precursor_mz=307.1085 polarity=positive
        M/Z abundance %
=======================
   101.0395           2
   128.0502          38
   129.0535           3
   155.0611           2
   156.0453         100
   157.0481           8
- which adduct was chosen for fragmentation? [M+H]+
- Top-ranked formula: C18H14N2O3
- What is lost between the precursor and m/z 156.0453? C8H9NO2
- Equivalents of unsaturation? 13
- Key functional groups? carboxylic acid; amide; benzene ring; pyridine
- Candidate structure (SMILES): n1cccc2cccc(C(=O)NC(C(=O)O)c3ccccc3)c12
- Identified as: 2-phenyl-2-[(quinolin-8-yl)formamido]acetic acid
- Instrument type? Bruker timsTOF Pro 2
- Collision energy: 40 eV
- Collision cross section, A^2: 173.0
